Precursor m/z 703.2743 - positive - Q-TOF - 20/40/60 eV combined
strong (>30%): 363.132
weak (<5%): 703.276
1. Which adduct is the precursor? [2M+Na]+
2. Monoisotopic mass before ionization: 340.1423
3. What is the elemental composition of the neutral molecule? C19H20N2O4
4. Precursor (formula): C38H40N4NaO8+
5. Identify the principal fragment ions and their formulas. 363.132 C19H20N2NaO4+
